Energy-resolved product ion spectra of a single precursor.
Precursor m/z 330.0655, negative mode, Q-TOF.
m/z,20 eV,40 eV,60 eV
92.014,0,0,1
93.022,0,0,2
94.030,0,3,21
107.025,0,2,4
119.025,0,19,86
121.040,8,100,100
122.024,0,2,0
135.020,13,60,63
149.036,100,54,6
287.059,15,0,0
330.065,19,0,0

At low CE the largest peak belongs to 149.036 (C7H5N2O2-); by high CE, 121.040 (C6H5N2O-) is largest.
ADDUCT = [M-H]-
FORMULA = C16H14ClN3O3
SMILES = Cc1cc(C)c(NC(=O)Cn2c(=O)oc3cccnc32)c(Cl)c1
